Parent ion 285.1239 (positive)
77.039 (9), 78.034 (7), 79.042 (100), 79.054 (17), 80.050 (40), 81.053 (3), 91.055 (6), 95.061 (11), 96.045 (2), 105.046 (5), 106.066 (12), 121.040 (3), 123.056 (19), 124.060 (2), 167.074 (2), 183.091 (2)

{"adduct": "[M+H]+", "neutral_mass": "284.1161", "candidate_formulas": "C9H16N8OS (-0.5 ppm), C16H16N2O3 (+1.9 ppm), C13H20ClF3O (+4.0 ppm); 32 CHNOPSFCl formulas within 10 ppm", "formula": "C16H16N2O3", "smiles": "CC(C(=O)O)C(NC(=O)c1ccncc1)c1ccccc1", "instrument": "Bruker timsTOF Pro 2", "collision_energy": "60 eV", "ccs": "174.0"}
